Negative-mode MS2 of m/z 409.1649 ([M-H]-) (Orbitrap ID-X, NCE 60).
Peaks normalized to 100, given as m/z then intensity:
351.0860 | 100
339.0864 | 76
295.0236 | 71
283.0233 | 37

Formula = C24H26O6
Smiles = COc1c(O)cc2oc3cc4c(c(O)c3c(=O)c2c1CC=C(C)C)CCC(C)(C)O4
Name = 3-isomangostin
